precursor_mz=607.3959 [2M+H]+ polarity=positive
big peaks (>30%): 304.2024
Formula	C17H25N3O2
Instrument	Bruker timsTOF Pro 2
Collision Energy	20 eV
Ccs	242.6
